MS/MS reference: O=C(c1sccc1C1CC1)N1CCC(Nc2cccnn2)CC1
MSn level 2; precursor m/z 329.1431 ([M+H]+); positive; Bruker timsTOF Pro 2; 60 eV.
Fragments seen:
intense, above 30% of base peak	123.027 [C7H7S+]
moderate, 5-30%	77.040 79.056 97.012 [C5H5S+]
faint, below 5%	151.022 [C8H7OS+]
